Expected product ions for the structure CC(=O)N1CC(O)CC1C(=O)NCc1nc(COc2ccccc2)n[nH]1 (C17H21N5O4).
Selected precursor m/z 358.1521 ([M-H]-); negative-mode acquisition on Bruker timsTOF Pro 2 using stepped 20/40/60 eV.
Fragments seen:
> 30 %	358.152, 264.111, 109.052, 93.035
5–30 %	316.142, 203.095, 171.078, 129.067
